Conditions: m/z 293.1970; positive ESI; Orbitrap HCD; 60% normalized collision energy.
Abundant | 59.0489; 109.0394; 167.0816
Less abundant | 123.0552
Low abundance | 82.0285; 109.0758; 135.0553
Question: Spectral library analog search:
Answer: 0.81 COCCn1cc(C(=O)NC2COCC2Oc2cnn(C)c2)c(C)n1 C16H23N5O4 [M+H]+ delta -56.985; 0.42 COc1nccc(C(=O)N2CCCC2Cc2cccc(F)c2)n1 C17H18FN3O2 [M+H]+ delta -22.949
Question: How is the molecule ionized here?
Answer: [M+H]+
Question: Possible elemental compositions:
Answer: C15H24N4O2 (-0.7 ppm), C10H25ClN8 (+2.2 ppm), C8H24N10S (-3.0 ppm), C8H21FN10O (+4.6 ppm), C12H25FN4O3 (-4.6 ppm); 7 CHNOPSFCl formulas within 5 ppm
Question: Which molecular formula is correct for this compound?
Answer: C15H24N4O2
Question: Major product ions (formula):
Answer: 167.0816 C8H11N2O2+; 123.0552 C6H7N2O+; 109.0394 C5H5N2O+; 59.0489 C3H7O+
Question: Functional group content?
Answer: amide, methoxy, primary amine, pyrrolidine, pyrazole
Question: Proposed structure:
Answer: COCCn1ncc(C(=O)N2CC3CCCC3(N)C2)c1C
